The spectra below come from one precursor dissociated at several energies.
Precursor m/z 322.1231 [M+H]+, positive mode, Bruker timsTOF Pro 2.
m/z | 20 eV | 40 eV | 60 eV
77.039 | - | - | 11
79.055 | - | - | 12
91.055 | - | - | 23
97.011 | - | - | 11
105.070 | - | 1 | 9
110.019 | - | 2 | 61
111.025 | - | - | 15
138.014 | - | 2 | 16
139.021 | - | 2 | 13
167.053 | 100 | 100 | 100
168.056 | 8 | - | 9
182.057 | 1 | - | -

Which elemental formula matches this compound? C15H19N3O3S
Structure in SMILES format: CCCc1cc(C(=O)N2CCOCC2c2ncon2)sc1C
Proper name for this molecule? 4-(5-methyl-4-propylthiophene-2-carbonyl)-3-(1,2,4-oxadiazol-3-yl)morpholine
